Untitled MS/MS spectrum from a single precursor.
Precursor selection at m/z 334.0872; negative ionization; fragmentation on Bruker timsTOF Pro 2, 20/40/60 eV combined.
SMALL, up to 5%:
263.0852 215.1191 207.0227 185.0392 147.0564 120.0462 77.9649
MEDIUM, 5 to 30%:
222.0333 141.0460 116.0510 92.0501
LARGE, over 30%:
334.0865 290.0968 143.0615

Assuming [M-H]-, subtracting the adduct gives 334.0872 + 1.0073 = 335.0945 Da for the neutral.
75 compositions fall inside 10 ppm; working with C15H17N3O4S (+1.5 ppm; RDBE 9).
My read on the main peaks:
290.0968 C14H16N3O2S-, loss of carbon dioxide (CO2)
222.0333 C9H8N3O2S-, loss of C6H8O2
143.0615 C9H7N2-, loss of C6H9NO4S
141.0460 C9H5N2-, loss of C6H11NO4S
92.0501 C6H6N-, loss of C9H10N2O4S
Matched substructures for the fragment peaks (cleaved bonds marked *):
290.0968 *C1(C)CCN(S(=O)(=O)c2cnn(-c3ccccc3)c2)C1
222.0333 *N(*)S(=O)(=O)c1cnn(-c2ccccc2)c1
143.0615 *c1cnn(-c2ccccc2)c1
141.0460 *c1cnn(-c2ccccc2)c1
The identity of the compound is CC1(C(=O)O)CCN(S(=O)(=O)c2cnn(-c3ccccc3)c2)C1, formula C15H17N3O4S.
